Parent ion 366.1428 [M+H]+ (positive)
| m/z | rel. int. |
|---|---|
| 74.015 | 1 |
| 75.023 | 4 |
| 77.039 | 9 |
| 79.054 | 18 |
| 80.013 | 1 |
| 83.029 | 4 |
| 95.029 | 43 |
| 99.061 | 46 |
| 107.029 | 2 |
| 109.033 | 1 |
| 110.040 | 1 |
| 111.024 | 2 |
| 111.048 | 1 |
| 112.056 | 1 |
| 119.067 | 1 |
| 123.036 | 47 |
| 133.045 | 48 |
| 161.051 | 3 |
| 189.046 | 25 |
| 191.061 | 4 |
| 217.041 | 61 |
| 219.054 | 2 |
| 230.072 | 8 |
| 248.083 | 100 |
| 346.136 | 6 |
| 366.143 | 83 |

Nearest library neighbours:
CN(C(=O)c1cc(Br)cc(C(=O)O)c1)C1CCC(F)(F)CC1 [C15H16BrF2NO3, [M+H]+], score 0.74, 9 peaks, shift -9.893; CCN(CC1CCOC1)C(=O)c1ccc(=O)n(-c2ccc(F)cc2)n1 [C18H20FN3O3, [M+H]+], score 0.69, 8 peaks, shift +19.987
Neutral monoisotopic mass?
365.1351
Candidate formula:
C18H18F3N3O2
Q: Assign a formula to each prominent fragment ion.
248.083 C12H11FN3O2+; 230.072 C12H9FN3O+; 217.041 C11H6FN2O2+; 189.046 C10H6FN2O+; 99.061 C6H8F+; 95.029 C6H4F+; 79.054 C6H7+; 77.039 C6H5+
Any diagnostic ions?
77.039 = phenyl
Putative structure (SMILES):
CN(C(=O)c1ccc(=O)n(-c2ccccc2F)n1)C1CCC(F)(F)CC1
Instrument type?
Bruker timsTOF Pro 2
Which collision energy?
stepped 20/40/60 eV
Collision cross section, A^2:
186.0
